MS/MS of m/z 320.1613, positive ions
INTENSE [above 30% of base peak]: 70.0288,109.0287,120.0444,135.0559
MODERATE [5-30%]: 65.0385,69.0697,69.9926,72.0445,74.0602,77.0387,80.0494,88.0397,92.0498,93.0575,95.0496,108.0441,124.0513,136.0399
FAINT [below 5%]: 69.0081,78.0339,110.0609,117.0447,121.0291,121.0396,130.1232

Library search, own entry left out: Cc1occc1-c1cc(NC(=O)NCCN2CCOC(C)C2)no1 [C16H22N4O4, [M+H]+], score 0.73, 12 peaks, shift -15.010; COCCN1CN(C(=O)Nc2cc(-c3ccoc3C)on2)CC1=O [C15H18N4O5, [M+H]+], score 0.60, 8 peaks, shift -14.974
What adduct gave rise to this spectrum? [M+H]+
Calc. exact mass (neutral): 319.1532
Candidate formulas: C11H24F3N3O2S (-0.3 ppm), C16H27ClFNS (+1.1 ppm), C16H21N3O4 (+2.6 ppm), C17H22FN3S (+6.8 ppm), C15H24F2NO2P (+8.6 ppm); 30 CHNOPSFCl formulas within 10 ppm
Which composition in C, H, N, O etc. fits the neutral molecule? C16H21N3O4
Annotate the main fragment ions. 135.0559 C7H7N2O+, 120.0444 C7H6NO+, 109.0287 C6H5O2+, 108.0441 C6H6NO+, 92.0498 C6H6N+, 80.0494 C5H6N+, 74.0602 C3H8NO+, 70.0288 C3H4NO+
Precursor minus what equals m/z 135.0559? C9H15NO3
Proposed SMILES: CCCC1CN(C(=O)Nc2cc(-c3ccoc3C)on2)CCO1
MS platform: Bruker timsTOF Pro 2
Energy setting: 60 eV
Collision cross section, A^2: 182.2
